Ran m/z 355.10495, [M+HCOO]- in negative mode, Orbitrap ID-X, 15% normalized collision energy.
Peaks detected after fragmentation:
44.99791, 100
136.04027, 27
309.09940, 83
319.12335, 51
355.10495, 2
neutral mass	310.1066
formula	C16H14N4O3
fragments	309.09940 C16H13N4O3-; 136.04027 C7H6NO2-; 44.99791 CHO2-
smiles	O=C(NCc1cnn2ccccc12)Nc1ccc2c(c1)OCO2
